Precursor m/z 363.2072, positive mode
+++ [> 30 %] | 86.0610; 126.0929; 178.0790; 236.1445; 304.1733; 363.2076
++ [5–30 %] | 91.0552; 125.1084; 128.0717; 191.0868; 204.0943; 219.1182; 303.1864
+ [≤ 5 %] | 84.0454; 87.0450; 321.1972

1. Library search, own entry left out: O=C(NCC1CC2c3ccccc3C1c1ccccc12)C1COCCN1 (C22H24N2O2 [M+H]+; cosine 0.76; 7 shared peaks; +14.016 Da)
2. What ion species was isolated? [M+H]+
3. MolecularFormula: C23H26N2O2
4. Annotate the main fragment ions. 304.1733 C21H22NO+; 236.1445 C17H18N+; 178.0790 C14H10+; 126.0929 C7H12NO+; 86.0610 C4H8NO+
5. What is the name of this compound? 4-acetamido-N-({tetracyclo[6.6.2.0^{2,7}.0^{9,14}]hexadeca-2,4,6,9,11,13-hexaen-15-yl}methyl)butanamide
6. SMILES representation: CC(=O)NCCCC(=O)NCC1CC2c3ccccc3C1c1ccccc12
7. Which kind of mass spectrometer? Bruker timsTOF Pro 2
8. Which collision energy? 20/40/60 eV combined
9. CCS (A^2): 191.3
